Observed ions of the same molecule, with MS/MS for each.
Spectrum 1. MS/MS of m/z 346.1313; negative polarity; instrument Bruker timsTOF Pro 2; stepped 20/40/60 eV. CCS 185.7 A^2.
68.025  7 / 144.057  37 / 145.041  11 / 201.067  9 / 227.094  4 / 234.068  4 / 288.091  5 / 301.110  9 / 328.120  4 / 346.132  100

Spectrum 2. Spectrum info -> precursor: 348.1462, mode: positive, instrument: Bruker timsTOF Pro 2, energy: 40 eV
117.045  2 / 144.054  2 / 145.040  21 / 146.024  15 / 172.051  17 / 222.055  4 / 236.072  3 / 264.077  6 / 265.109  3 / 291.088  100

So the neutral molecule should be 347.1386 from 346.1313 as [M-H]-, 347.1389 from 348.1462 as [M+H]+.
Q: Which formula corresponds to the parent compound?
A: C19H17N5O2
Q: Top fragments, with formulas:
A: from the [M+H]+ precursor, 291.088 C16H11N4O2+, 222.055 C14H8NO2+, 172.051 C9H6N3O+, 146.024 C8H4NO2+, 145.040 C8H5N2O+
Q: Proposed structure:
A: O=C(Nc1ccccc1C(=O)NC1CC1)c1ccc(-n2cncn2)cc1
